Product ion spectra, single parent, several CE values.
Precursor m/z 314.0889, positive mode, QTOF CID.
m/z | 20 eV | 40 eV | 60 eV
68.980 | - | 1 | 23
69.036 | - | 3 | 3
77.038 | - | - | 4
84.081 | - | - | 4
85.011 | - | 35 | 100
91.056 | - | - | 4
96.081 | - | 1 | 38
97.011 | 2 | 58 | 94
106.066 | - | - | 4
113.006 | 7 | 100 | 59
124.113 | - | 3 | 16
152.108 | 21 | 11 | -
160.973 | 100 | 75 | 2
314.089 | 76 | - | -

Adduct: [M+H-H2O]+
Formula: C14H21NO4S2
Smiles: Cc1csc(S(=O)(=O)N2CCCCC2CCCC(=O)O)c1
